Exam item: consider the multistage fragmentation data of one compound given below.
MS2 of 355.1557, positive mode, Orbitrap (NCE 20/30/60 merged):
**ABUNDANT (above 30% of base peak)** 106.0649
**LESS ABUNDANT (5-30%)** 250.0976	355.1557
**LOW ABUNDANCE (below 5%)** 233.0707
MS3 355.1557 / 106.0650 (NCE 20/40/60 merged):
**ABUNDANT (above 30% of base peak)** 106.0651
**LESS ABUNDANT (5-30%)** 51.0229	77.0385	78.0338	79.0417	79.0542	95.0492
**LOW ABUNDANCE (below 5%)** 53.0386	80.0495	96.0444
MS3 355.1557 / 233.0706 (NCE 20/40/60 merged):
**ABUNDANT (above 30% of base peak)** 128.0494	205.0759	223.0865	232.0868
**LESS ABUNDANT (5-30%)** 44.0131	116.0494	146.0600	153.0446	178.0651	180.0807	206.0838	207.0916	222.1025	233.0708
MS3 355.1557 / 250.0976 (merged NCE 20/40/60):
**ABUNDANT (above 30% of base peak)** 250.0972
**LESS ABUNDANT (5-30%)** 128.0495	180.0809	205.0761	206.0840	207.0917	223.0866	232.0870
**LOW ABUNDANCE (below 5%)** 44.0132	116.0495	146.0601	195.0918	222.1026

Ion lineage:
C22H19N4O+, minus C15H11N3O gives C7H8N+
C22H19N4O+, minus C7H10N2 gives C15H9N2O+
C22H19N4O+, minus C7H7N gives C15H12N3O+
Question: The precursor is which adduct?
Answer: [M+H]+
Question: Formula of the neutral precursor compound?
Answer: C22H18N4O
Question: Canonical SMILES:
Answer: O=C(NCCc1ccncc1)c1cc(-c2ccccn2)nc2ccccc12
